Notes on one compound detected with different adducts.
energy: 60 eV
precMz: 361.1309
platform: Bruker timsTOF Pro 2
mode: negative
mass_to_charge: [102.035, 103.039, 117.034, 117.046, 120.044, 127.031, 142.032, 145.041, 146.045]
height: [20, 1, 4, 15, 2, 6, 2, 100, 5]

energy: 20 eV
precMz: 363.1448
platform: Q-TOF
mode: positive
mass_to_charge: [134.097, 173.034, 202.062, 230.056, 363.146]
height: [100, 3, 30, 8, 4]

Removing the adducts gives 362.1382 from 361.1309 as [M-H]-, 362.1375 from 363.1448 as [M+H]+.
formula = C20H18N4O3
fragments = from the [M-H]- precursor, 145.041 C8H5N2O-, 127.031 C8H3N2-, 117.046 C7H5N2-, 117.034 C8H5O-, 102.035 C7H4N-
smiles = O=C(NCC(=O)N1CCc2ccccc2C1)c1n[nH]c(=O)c2ccccc12
name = 4-oxo-N-[2-oxo-2-(1,2,3,4-tetrahydroisoquinolin-2-yl)ethyl]-3,4-dihydrophthalazine-1-carboxamide
